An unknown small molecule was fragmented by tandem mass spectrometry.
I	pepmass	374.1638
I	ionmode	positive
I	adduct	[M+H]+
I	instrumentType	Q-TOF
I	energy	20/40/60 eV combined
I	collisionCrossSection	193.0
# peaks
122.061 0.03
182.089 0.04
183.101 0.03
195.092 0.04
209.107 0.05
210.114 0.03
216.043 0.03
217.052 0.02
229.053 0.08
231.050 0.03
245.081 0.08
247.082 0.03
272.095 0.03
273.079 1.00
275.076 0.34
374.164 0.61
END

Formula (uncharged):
C20H24ClN3O2
Suggested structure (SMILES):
O=C(NCC1CCOC1)c1nn(-c2ccc(Cl)cc2)c2c1CCCCC2
